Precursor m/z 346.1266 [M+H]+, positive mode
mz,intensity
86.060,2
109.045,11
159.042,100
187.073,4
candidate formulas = C16H18F3NO4 (+1.5 ppm), C10H21ClFN5O5 (-6.4 ppm), C14H26ClF2NS2 (+8.7 ppm); 67 CHNOPSFCl formulas within 10 ppm
formula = C16H18F3NO4
fragments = 187.073 C10H10F3+, 109.045 C7H6F+
smiles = C(C)(C)(C(=O)N1CCOC(C(=O)O)C1)c1cccc(C(F)(F)F)c1
instrument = Bruker timsTOF Pro 2
collision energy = 60 eV
ccs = 168.5
